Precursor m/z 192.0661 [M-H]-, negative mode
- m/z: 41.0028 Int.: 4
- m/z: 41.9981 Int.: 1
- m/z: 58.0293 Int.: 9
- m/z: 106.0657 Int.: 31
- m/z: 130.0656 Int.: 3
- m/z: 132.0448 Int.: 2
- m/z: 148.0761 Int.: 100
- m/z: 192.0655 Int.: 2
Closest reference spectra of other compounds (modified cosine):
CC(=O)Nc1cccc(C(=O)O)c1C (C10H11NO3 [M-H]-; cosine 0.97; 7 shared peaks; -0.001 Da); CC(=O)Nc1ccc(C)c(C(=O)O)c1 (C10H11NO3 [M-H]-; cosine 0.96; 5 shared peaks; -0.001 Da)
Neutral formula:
C10H11NO3
Annotated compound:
3-acetamido-4-methylbenzoic acid
Suggested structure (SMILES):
CC(=O)Nc1cc(C(=O)O)ccc1C
Instrument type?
Orbitrap ID-X
Energy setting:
NCE 30
